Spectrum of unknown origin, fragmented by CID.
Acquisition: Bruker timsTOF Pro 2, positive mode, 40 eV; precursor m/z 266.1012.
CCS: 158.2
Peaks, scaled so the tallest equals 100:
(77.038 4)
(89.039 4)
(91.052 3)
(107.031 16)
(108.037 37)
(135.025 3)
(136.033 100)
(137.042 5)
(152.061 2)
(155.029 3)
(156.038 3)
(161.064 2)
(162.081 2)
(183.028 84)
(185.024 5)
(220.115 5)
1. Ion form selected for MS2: [M+H-NH3]+
2. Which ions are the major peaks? 183.028 C9H8FOS+; 137.042 C8H9S+; 136.033 C8H5FO+; 135.025 C8H7S+; 108.037 C7H5F+; 107.031 C7H4F+; 89.039 C7H5+; 77.038 C6H5+
3. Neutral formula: C14H19FN2OS
4. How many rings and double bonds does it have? 6
5. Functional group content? amide, primary amine, thioether, benzene ring, piperidine, aryl fluoride
6. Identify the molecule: 1-{4-fluoro-3-[(methylsulfanyl)methyl]benzoyl}piperidin-3-amine
7. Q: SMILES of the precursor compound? CSCc1cc(C(=O)N2CCCC(N)C2)ccc1F
